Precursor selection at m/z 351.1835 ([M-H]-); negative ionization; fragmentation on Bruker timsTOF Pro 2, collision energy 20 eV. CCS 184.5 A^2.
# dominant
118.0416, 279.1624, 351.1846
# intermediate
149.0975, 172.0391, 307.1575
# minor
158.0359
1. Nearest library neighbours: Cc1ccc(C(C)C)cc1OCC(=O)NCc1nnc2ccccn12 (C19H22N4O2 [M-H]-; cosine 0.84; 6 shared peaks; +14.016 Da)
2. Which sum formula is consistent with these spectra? C20H24N4O2
3. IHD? 11
4. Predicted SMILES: CC(Oc1cccc(C(C)(C)C)c1)C(=O)NCc1nnc2ccccn12
